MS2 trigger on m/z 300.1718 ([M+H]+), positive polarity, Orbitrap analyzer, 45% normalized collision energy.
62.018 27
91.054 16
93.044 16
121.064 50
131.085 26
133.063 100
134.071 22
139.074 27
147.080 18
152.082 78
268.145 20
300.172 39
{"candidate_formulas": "C14H22FN3O3 (0.0 ppm), C10H21N9S (+1.5 ppm), C15H26NO3P (-1.7 ppm), C11H23F2N3O4 (-3.8 ppm), C17H21N3O2 (+3.8 ppm); 11 CHNOPSFCl formulas within 5 ppm", "formula": "C17H21N3O2", "smiles": "COCc1cc(N2CCC(c3ccccc3OC)C2)ncn1"}
